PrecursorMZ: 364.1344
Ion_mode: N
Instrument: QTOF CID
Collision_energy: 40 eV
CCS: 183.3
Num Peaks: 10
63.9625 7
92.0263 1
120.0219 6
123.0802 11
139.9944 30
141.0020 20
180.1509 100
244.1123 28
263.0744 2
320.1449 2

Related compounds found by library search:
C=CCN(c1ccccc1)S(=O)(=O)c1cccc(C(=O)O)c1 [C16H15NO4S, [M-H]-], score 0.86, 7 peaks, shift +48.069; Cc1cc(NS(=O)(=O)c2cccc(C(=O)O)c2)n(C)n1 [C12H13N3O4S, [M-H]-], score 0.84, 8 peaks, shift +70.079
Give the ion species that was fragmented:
[M-H]-
Formulas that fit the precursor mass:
C17H23N3O4S (+2.1 ppm), C15H28NO5PS (-2.5 ppm), C22H20FNO3 (-2.9 ppm), C19H24ClNO4 (+6.3 ppm); 83 CHNOPSFCl formulas within 10 ppm
Suggest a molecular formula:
C17H23N3O4S
Main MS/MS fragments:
244.1123 C10H18N3O2S-, 180.1509 C10H18N3-, 141.0020 C6H5O2S-
m/z 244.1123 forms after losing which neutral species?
C7H4O2
Inferred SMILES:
CC(C)Cn1ncc(NS(=O)(=O)c2cccc(C(=O)O)c2)c1C(C)C
